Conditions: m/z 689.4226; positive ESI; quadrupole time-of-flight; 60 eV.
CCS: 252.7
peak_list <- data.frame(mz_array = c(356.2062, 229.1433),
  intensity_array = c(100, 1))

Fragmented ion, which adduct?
[2M+Na]+
Mass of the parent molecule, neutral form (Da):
333.2165
What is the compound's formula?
C17H27N5O2
Annotate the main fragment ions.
356.2062 C17H27N5NaO2+
